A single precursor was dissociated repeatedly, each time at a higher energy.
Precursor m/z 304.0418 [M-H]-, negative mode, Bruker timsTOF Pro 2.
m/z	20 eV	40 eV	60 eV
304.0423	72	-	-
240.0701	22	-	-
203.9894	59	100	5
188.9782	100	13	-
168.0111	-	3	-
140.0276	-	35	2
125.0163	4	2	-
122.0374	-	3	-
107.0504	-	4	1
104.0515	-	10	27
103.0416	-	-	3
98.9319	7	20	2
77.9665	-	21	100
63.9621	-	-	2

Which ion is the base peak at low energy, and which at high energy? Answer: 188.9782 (C7H6ClO2S-) and 77.9665 (NO2S-), respectively.
1. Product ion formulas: 240.0701 C11H14NO3S-; 203.9894 C7H7ClNO2S-; 188.9782 C7H6ClO2S-; 77.9665 NO2S-
2. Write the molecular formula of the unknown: C12H16ClNO4S
3. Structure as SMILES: Cc1cccc(S(=O)(=O)NC(C(=O)O)C(C)C)c1Cl
